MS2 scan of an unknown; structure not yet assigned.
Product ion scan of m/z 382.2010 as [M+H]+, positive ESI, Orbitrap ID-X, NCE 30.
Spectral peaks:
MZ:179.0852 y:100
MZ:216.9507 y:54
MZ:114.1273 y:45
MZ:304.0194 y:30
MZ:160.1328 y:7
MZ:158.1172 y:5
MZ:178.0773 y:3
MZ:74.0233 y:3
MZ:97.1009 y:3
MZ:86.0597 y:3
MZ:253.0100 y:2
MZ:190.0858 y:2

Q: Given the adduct [M+H]+, what is the neutral mass? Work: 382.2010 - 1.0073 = 381.1937 Da.
There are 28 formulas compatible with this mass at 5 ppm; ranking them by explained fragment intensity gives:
C23H27NO4 -0.7 ppm, 66%
C14H29FN5O4P -1.0 ppm, 64%
C24H23N5 -4.3 ppm, 59%
Selected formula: C23H27NO4 (error -0.7 ppm, RDBE 11).
Main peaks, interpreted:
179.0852 C14H11+, loss of C9H17NO4
178.0773 C14H10+, loss of C9H18NO4
160.1328 C8H18NO2+, loss of C15H10O2
158.1172 C8H16NO2+, loss of C15H12O2
114.1273 C7H16N+, loss of C16H12O4
Fragment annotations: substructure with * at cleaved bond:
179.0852 *CC1c2ccccc2-c2ccccc21
178.0773 *CC1c2ccccc2-c2ccccc21
160.1328 *NC(CCCCCC)C(=O)O
158.1172 *NC(CCCCCC)C(=O)O
Confirmed: CCCCCCC(NC(=O)OCC1c2ccccc2-c2ccccc21)C(=O)O (C23H27NO4).
